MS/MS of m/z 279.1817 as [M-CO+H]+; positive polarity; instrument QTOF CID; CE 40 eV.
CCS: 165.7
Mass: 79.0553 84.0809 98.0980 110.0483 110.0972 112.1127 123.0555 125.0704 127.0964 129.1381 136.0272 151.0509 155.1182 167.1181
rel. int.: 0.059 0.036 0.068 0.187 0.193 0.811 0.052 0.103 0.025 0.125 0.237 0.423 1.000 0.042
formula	C15H22N4O3
smiles	CNC(=O)C12CCOCC1CN(C(=O)CCc1c[nH]cn1)C2
